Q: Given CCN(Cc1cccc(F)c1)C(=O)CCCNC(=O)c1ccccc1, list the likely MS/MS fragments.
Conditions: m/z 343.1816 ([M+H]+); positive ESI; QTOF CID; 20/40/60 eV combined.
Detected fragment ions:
#m/z (Th),Abund,label
77.0389,345,C6H5+
83.0294,28,
87.0443,40,
105.0338,1000,C7H5O+
109.0452,483,C7H6F+
112.0760,22,C6H10NO+
154.1033,89,C9H13FN+
190.0870,92,C11H12NO2+
221.1453,75,C13H18FN2+
222.1294,293,C13H17FNO+
343.1821,187,C20H24FN2O2+
